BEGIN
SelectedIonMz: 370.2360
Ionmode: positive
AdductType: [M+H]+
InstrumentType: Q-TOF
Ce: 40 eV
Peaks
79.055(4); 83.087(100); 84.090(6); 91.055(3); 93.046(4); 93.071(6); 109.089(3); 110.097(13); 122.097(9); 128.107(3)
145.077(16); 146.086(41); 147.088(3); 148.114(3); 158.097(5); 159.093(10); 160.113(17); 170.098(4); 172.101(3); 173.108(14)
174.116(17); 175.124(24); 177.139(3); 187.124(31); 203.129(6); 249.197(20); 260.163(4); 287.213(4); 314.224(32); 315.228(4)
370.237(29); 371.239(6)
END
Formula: C19H27N7O
Smiles: C1CCC2(CNC(=O)C3(C)CCCC3)CN(c3ccc4nnnn4n3)CC12
